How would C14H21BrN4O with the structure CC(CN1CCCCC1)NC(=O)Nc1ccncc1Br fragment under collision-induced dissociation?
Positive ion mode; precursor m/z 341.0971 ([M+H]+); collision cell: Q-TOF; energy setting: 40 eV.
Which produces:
119.025 [3] [C6H3N2O+] 126.128 [54] [C8H16N+] 143.155 [3] [C8H19N2+] 169.135 [8] [C9H17N2O+] 172.972 [6] [C5H6BrN2+] 198.951 [24] [C6H4BrN2O+] 256.009 [100] [C9H11BrN3O+]
CCS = 171.9
